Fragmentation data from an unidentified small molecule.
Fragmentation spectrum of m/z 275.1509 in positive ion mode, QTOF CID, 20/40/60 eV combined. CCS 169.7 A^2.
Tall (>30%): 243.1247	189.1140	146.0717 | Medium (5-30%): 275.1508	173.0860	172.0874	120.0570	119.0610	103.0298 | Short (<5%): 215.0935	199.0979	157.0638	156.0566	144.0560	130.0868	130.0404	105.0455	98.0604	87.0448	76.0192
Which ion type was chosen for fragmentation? [M+H]+
Monoisotopic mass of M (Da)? 274.1430
Major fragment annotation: 243.1247 C13H15N4O+; 189.1140 C10H13N4+; 172.0874 C10H10N3+; 146.0717 C8H8N3+; 103.0298 C6H3N2+
Which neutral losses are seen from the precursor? CH4O (methanol) to 243.1247
Determine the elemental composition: C14H18N4O2
Ring/double-bond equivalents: 8
Inferred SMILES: COCCC(=O)N1CCN(c2cc(C#N)ccn2)CC1
